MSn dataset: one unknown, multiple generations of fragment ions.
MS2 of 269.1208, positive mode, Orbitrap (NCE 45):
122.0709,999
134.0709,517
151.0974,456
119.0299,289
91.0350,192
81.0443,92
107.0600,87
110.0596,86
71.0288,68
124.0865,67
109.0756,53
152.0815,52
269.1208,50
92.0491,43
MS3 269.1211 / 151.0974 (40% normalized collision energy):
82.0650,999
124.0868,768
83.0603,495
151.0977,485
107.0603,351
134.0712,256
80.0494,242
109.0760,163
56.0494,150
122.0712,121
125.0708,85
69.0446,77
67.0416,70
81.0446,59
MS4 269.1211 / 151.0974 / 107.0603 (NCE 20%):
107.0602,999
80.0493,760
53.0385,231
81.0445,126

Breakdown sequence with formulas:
C12H15F2N4O+, minus C5H4F2O gives C7H11N4+, minus CH4N2 gives C6H7N2+
Adduct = [M+H]+
Formula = C12H14F2N4O
Smiles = Nc1ncc2c(n1)CCN(C(=O)C1CC1C(F)F)C2
Name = 6-[(1S,2S)-2-(difluoromethyl)cyclopropanecarbonyl]-5H,6H,7H,8H-pyrido[4,3-d]pyrimidin-2-amine
